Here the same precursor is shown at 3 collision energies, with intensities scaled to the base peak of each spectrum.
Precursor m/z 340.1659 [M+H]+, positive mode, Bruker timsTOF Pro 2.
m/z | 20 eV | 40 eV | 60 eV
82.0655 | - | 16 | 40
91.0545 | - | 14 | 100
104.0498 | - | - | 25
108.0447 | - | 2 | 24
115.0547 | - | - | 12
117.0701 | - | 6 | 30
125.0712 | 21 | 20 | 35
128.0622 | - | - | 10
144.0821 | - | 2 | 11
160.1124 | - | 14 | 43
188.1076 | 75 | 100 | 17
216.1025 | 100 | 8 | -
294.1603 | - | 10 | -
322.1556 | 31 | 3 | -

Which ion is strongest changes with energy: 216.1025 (C13H14NO2+) at the low end, 91.0545 (C7H7+) at the high end.
Q: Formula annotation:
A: C19H21N3O3
Q: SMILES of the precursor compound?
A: COc1ccnc(NC(=O)C(c2ccccc2)N2CCCCC2=O)c1
